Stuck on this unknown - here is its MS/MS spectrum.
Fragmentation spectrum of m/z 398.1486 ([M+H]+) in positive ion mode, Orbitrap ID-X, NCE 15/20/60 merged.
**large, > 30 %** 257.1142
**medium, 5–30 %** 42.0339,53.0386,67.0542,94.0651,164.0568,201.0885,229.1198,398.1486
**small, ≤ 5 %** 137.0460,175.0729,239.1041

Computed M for [M+H]+: 398.1486 - 1.0073 = 397.1413
Of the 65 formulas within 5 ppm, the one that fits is C19H20ClN7O (-1.2 ppm, RDBE 13).
MS2 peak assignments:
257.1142 C12H13N6O+, loss of C7H8ClN
229.1198 C11H13N6+, loss of C8H8ClNO
201.0885 C9H9N6+, loss of C10H12ClNO
94.0651 C6H8N+, loss of C13H13ClN6O
67.0542 C5H7+, loss of C14H14ClN7O
53.0386 C4H5+, loss of C15H16ClN7O
42.0339 C2H4N+, loss of C17H17ClN6O
Solution: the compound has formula C19H20ClN7O and SMILES Cc1ccc(NC(=O)C2CCCN(c3ccc(-n4cncn4)nn3)C2)c(Cl)c1.
